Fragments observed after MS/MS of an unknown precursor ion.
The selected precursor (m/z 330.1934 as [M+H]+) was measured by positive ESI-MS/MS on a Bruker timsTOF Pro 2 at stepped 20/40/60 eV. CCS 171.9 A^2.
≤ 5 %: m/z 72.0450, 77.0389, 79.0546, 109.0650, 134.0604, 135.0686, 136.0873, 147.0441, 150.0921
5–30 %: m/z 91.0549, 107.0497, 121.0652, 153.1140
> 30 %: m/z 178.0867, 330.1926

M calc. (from [M+H]+): 330.1934 - 1.0073 = 329.1861 Da
Accurate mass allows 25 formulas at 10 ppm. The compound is C17H23N5O2 (+2.9 ppm, 9 rings plus double bonds).
Candidate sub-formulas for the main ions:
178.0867 C10H12NO2+, loss of C7H12N4
153.1140 C7H13N4+, loss of C10H11NO2
150.0921 C9H12NO+, loss of C8H12N4O
121.0652 C8H9O+, loss of C9H15N5O
107.0497 C7H7O+, loss of C10H17N5O
91.0549 C7H7+, loss of C10H17N5O2; benzyl/tropylium
Substructure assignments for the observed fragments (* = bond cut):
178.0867 *Cc1ccccc1OCC(=O)NC
153.1140 *NC1CCc2nc(C)nn2C1
121.0652 *COc1ccccc1C*
91.0549 *Cc1ccccc1*
Final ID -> CNC(=O)COc1ccccc1CNC1CCc2nc(C)nn2C1 | C17H23N5O2
